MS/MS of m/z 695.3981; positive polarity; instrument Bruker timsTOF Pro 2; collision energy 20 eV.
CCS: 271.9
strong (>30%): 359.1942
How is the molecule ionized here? [2M+Na]+
So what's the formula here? C18H28N2O4
Molecular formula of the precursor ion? C36H56N4NaO8+
